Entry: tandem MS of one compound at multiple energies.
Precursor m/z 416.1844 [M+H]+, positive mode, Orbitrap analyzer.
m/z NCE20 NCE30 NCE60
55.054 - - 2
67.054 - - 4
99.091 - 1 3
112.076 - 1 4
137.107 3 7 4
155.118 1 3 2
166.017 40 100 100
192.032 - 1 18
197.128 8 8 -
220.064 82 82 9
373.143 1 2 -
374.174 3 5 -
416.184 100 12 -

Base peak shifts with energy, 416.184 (C21H27ClN5O2+) first, then 166.017 (C7H5ClN3+) at the top of the ramp.
{"fragments": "220.064 C11H11ClN3+, 192.032 C9H7ClN3+, 166.017 C7H5ClN3+", "formula": "C21H26ClN5O2", "smiles": "CC(=O)N1CCN(CC#CCOC2CCN(c3ncc(C#N)cc3Cl)CC2)CC1", "name": "6-(4-{[4-(4-acetylpiperazin-1-yl)but-2-yn-1-yl]oxy}piperidin-1-yl)-5-chloropyridine-3-carbonitrile"}
